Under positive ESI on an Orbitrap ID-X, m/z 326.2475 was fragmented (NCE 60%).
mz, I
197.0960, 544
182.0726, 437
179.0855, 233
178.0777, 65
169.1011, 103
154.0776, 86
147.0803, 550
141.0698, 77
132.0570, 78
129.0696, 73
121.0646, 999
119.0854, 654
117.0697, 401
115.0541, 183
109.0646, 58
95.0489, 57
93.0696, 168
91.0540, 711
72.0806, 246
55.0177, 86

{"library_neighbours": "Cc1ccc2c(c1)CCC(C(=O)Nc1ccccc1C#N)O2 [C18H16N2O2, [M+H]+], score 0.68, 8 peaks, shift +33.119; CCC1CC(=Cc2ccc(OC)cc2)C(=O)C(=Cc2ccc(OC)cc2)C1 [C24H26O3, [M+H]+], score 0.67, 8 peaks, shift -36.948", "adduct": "[M+H]+", "formula": "C22H31NO", "fragments": "197.0960 C14H13O+, 147.0803 C10H11O+, 121.0646 C8H9O+, 119.0854 C9H11+, 91.0540 C7H7+", "class": "Diphenylmethanes", "smiles": "c1ccccc1C(CCN(C(C)C)C(C)C)c1cc(C)ccc1O", "name": "tolterodine"}
